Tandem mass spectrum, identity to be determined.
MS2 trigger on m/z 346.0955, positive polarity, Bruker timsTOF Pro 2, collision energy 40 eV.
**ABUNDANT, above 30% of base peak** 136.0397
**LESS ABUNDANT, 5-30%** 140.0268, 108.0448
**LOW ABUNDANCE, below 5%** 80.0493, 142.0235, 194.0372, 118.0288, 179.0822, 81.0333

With [M+H]+ as the ion type, we get M = 346.0955 - 1.0073 = 345.0882.
Accurate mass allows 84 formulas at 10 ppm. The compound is C17H16ClN3O3 (+0.6 ppm, 11 rings plus double bonds).
Explained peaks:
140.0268 C7H7ClN+, loss of C10H10N2O3
136.0397 C7H6NO2+, loss of C10H11ClN2O
108.0448 C6H6NO+, loss of C11H11ClN2O2
80.0493 C5H6N+, loss of C12H11ClN2O3
On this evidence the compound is N-[1-(2-chlorophenyl)-2-oxopyrrolidin-3-yl]-4-methyl-6-oxo-1,6-dihydropyridine-3-carboxamide (C17H16ClN3O3), SMILES Cc1cc(=O)[nH]cc1C(=O)NC1CCN(c2ccccc2Cl)C1=O.
